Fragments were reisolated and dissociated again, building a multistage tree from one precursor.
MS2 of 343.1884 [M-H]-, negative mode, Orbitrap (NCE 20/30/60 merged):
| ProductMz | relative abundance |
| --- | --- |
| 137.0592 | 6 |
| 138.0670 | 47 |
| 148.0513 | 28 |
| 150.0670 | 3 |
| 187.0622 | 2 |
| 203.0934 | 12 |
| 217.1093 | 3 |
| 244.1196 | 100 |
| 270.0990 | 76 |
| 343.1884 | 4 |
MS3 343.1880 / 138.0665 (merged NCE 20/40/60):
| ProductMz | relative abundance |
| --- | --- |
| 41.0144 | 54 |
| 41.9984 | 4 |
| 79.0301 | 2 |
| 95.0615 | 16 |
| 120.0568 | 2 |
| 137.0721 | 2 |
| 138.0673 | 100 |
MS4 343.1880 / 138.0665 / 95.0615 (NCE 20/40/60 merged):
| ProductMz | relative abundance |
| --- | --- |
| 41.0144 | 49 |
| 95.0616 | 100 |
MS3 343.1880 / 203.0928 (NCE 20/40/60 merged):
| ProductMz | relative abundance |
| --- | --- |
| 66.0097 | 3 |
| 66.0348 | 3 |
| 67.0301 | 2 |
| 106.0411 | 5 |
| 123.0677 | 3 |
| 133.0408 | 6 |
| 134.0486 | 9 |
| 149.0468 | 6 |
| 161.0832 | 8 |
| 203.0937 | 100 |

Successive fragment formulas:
C17H23N6O2-, minus C7H12N2O gives C10H11N4O-
{"formula": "C17H24N6O2", "smiles": "C(=O)(Nc1cc(C2CC2)nn1-c1nc(C)c(C)c(=O)[nH]1)NC(C)(C)C"}
